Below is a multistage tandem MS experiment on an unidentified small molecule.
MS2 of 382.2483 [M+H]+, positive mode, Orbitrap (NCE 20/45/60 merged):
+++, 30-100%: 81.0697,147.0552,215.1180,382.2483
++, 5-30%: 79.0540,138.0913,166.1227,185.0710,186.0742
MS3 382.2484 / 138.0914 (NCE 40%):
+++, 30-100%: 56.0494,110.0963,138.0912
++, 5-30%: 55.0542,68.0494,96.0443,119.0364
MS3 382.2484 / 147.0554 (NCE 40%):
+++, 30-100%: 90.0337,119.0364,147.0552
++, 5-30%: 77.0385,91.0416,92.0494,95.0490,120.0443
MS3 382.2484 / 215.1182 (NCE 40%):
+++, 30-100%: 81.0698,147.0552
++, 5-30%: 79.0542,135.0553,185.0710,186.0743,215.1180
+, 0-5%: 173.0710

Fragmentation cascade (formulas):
C23H32N3O2+, minus C15H20N2O gives C8H12NO+
C23H32N3O2+, minus C15H25NO gives C8H7N2O+
C23H32N3O2+, minus C10H17NO gives C13H15N2O+
Question: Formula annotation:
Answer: C23H31N3O2
Question: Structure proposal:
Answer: CC1(C2CC2)CCN(C(=O)C(=O)Nc2ccc(N3CC4CCC3C4)cc2)CC1
